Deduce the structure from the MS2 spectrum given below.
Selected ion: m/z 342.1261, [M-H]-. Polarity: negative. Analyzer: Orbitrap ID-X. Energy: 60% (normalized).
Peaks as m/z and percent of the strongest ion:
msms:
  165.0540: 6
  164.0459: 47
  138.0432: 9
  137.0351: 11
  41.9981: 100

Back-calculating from [M-H]-, 342.1261 + 1.0073 yields a neutral mass of 343.1334 Da.
31 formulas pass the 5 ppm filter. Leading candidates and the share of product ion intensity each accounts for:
C9H20F2N7O3P +0.1 ppm, 100%
C18H18FN3O3 +0.5 ppm, 100%
C15H19F2N3O4 -2.9 ppm, 100%
C21H17N3O2 +3.8 ppm, 100%
C11H15F2N9O2 +5.0 ppm, 100%
Fragment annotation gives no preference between C18H18FN3O3 and C21H17N3O2; C18H18FN3O3 is the formula (+0.5 ppm, RDBE 11).
Here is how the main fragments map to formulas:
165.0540 C7H7N3O2-, loss of C11H10FO
164.0459 C7H6N3O2-, loss of C11H11FO
138.0432 C6H6N2O2-, loss of C12H11FNO
137.0351 C6H5N2O2-, loss of C12H12FNO
41.9981 CNO-, loss of C17H17FN2O2; cyanate
Candidate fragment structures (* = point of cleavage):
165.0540 *N1CCc2c([nH]c(=O)[nH]c2=O)C1
164.0459 *N1CCc2c([nH]c(=O)[nH]c2=O)C1
Everything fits O=c1[nH]c(=O)[nH]c2c1CCN(C(=O)C(c1ccc(F)cc1)C1CC1)C2, a C18H18FN3O3 molecule.
